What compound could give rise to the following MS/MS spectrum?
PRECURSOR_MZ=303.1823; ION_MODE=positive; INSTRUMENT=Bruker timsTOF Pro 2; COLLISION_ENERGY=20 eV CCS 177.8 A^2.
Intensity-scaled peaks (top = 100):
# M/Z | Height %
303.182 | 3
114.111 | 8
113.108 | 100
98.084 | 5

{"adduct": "[M+H]+", "formula": "C16H22N4O2", "smiles": "COc1cc(-c2noc(CN3CCNC(C)C3)n2)ccc1C", "name": "1-{[3-(3-methoxy-4-methylphenyl)-1,2,4-oxadiazol-5-yl]methyl}-3-methylpiperazine"}
